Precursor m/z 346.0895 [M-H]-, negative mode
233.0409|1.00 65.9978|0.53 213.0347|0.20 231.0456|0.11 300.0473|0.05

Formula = C18H15F2NO4
Precursor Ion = C18H14F2NO4-
Class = Phenylpropanoids and polyketides > Neoflavonoids
Smiles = CCOC(=O)C1=C(N)Oc2cc(O)ccc2C1c1ccc(F)cc1F
Instrument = Orbitrap ID-X
Collision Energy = NCE 30
